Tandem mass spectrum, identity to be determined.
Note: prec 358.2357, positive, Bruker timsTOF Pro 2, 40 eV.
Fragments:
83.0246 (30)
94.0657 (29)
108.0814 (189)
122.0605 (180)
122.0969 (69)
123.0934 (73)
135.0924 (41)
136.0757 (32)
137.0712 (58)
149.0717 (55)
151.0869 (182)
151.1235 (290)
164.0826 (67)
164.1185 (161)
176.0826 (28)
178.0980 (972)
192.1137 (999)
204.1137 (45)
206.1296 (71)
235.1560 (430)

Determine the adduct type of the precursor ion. [M+H]+
What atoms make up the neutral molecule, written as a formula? C18H27N7O
Q: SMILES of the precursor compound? C1C2CN(Cc3nnc(C)n3C3CC3)CC2(c2nc(C)no2)CCN1C
